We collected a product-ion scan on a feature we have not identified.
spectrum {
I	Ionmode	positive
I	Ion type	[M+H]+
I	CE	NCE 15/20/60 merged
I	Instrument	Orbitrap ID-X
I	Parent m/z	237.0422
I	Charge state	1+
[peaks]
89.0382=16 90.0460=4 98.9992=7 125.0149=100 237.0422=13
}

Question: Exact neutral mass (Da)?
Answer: 236.0353
Question: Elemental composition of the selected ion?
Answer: C11H10ClN2O2+
Question: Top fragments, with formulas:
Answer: 125.0149 C7H6Cl+; 90.0460 C7H6+; 89.0382 C7H5+
Question: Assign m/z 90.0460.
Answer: C7H6+
Question: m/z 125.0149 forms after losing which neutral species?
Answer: C4H4N2O2
Question: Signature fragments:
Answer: 125.0149 = chlorobenzyl
Question: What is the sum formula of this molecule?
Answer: C11H9ClN2O2
Question: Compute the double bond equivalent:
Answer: 8
Question: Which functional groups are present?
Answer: carboxylic acid; benzene ring; pyrazole; aryl chloride
Question: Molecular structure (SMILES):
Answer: O=C(O)c1cnn(Cc2cccc(Cl)c2)c1
